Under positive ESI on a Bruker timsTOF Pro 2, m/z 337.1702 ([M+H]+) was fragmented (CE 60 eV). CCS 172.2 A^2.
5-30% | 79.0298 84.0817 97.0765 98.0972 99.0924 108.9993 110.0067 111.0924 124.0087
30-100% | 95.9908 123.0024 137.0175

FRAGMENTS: 137.0175 C6H5N2S+, 123.0024 C5H3N2S+, 99.0924 C5H11N2+
FORMULA: C16H24N4O2S
GROUPS: tertiary amine; piperazine; thiophene
SMILES: CC(C)N1CCN(CCCn2c(-c3cccs3)noc2=O)CC1
